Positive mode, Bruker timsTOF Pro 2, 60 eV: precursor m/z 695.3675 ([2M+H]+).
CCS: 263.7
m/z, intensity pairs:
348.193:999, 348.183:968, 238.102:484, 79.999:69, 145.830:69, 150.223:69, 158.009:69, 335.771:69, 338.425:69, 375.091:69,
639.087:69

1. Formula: C19H23F2N3O
2. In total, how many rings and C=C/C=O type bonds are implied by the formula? 9
3. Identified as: 4-[(3,4-difluorophenyl)methyl]-1-(1,3,5-trimethyl-1H-pyrazole-4-carbonyl)piperidine
4. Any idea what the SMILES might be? Cc1nn(C)c(C)c1C(=O)N1CCC(Cc2ccc(F)c(F)c2)CC1
